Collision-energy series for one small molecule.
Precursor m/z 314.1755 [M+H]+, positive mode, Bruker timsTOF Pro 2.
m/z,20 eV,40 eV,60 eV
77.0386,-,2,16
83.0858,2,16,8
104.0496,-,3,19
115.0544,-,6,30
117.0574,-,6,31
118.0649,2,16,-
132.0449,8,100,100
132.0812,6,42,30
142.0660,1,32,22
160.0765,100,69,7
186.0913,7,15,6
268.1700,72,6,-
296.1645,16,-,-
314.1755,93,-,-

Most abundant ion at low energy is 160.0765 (C10H10NO+); at high energy it is 132.0449 (C8H6NO+).
Question: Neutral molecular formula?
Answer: C19H23NO3
Question: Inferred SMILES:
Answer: C12(C(=O)N3CCCc4ccccc43)CCC(C)(C(=O)O1)C2(C)C
